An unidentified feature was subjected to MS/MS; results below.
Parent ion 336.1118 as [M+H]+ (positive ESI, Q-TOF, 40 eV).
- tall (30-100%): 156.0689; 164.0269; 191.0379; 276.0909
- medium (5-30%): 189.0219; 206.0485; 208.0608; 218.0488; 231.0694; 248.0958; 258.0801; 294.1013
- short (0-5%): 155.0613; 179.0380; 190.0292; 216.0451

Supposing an [M+H]+ ion, M works out to 336.1118 - 1.0073 = 335.1045 Da.
Mass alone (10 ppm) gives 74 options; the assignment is C16H18ClN3O3, error +2.5 ppm, RDBE 9.
Here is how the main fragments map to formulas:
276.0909 C14H15ClN3O+, loss of acetic acid (C2H4O2)
258.0801 C14H13ClN3+, loss of C2H6O3
218.0488 C11H9ClN3+, loss of C5H10O3
191.0379 C10H8ClN2+, loss of C6H11NO3
156.0689 C10H8N2+, loss of C6H11ClNO3
Formula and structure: C16H18ClN3O3; O(C(C)=O)C(C)(C)C(=O)NCc1c(Cl)cccc1-n1ccnc1
